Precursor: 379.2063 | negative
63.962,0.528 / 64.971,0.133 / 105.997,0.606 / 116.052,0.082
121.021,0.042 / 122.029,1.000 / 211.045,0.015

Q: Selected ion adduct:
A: [M-H]-
Q: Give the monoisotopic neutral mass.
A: 380.2134
Q: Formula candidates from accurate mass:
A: C20H32N2O3S (+0.6 ppm), C21H33O4P (+5.1 ppm), C12H28F4N6O3 (-6.1 ppm), C12H29ClN10O2 (-7.3 ppm), C16H28N8OS (+7.6 ppm); 51 CHNOPSFCl formulas within 10 ppm
Q: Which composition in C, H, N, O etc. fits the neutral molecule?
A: C20H32N2O3S
Q: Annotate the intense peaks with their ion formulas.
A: 122.029 C3H8NO2S-, 121.021 C3H7NO2S-, 116.052 C8H6N-, 105.997 C2H4NO2S-, 64.971 HO2S-, 63.962 O2S-
Q: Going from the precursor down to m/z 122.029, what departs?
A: C17H23NO
Q: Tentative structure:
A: CC(C)NS(=O)(=O)Cc1ccccc1CNC(=O)CCC1CCCCC1
Q: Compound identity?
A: 3-cyclohexyl-N-[(2-{[(propan-2-yl)sulfamoyl]methyl}phenyl)methyl]propanamide
Q: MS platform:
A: Bruker timsTOF Pro 2
Q: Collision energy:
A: 60 eV
Q: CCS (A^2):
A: 201.0
